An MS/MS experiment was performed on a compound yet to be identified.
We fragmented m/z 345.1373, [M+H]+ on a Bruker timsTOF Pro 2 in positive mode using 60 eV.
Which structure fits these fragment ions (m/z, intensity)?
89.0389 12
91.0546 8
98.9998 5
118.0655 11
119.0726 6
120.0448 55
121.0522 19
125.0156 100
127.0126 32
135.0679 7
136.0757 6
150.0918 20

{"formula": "C19H21ClN2O2", "smiles": "COc1ccccc1N1CCN(C(=O)Cc2ccccc2Cl)CC1", "name": "2-(2-chlorophenyl)-1-[4-(2-methoxyphenyl)piperazin-1-yl]ethan-1-one"}
